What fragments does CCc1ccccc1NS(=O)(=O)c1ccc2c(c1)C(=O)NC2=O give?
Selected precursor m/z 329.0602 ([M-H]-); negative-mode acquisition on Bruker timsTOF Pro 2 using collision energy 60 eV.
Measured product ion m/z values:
118.0303 999
145.0176 174
146.0249 964
160.0411 352
162.0198 983
205.0769 196
248.0605 888
249.0670 939
